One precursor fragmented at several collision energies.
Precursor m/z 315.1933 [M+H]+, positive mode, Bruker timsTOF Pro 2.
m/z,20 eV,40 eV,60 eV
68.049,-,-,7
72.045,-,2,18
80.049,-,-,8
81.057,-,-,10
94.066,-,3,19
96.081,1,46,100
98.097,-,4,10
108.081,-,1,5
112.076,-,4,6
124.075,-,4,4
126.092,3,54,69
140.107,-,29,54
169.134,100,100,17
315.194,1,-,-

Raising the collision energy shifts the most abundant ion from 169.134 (C9H17N2O+) to 96.081 (C6H10N+).
fragments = 169.134 C9H17N2O+, 140.107 C8H14NO+, 126.092 C7H12NO+, 96.081 C6H10N+, 94.066 C6H8N+, 72.045 C3H6NO+
formula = C16H22N6O
smiles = CCNC(=O)C1CCN(Cc2nnnn2-c2ccccc2)CC1
name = N-ethyl-1-[(1-phenyl-1H-1,2,3,4-tetrazol-5-yl)methyl]piperidine-4-carboxamide
